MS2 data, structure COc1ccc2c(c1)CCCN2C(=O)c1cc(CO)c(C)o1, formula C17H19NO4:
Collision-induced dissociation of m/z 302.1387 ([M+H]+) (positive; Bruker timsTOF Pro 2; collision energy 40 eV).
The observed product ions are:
162.0919	49	C10H12NO+
162.0553	15	C9H8NO2+
148.0762	12	C9H10NO+
147.0683	12	C9H9NO+
139.0395	100	C7H7O3+
131.0737	9	C9H9N+
130.0658	6	C9H8N+
121.0287	41	C7H5O2+
Collision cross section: 170.4
